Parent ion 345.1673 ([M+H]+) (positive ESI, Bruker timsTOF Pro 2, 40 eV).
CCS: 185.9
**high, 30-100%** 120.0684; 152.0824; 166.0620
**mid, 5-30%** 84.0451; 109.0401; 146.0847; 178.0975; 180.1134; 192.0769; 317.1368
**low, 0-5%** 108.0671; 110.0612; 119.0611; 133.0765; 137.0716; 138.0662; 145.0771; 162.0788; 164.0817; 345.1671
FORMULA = C16H20N6O3
SMILES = CCOc1cc(C)nc(N2CCN(c3ccc([N+](=O)[O-])cn3)CC2)n1
NAME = 4-ethoxy-6-methyl-2-[4-(5-nitropyridin-2-yl)piperazin-1-yl]pyrimidine
